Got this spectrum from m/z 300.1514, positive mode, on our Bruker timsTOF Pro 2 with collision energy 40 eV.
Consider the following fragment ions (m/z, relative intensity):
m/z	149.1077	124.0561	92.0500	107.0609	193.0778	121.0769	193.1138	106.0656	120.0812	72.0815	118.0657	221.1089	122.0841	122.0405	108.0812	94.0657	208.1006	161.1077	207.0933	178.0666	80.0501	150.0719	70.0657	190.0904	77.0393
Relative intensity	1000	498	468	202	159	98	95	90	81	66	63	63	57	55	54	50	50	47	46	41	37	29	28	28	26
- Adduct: [M+H]+
- Mass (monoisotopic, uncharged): 299.1434
- Parent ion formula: C17H19FN3O+
- Annotate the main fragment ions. 193.0778 C10H10FN2O+; 149.1077 C9H13N2+; 124.0561 C7H7FN+; 107.0609 C6H7N2+; 92.0500 C6H6N+
- Peak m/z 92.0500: C6H6N+
- If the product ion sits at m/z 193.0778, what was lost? C7H9N
- Top-ranked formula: C17H18FN3O
- RDBE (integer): 10
- Substructure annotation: lactam; tertiary amine; benzene ring; pyridine; aryl fluoride
- Translate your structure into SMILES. CN(Cc1ccccn1)C1CCN(c2ccccc2F)C1=O
